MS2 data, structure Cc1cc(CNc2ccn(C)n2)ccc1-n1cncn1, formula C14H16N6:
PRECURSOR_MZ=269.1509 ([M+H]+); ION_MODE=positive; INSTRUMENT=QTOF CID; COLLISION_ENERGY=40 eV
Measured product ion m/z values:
abundant, >30%: 110.0717 [C5H8N3+] 118.0656 [C8H8N+] | less abundant, 5-30%: 91.0547 [C7H7+] 117.0578 [C8H7N+] 145.0766 172.0874 [C10H10N3+] | low abundance, <5%: 116.0500 [C8H6N+] 131.0610
Ion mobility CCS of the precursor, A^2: 162.9
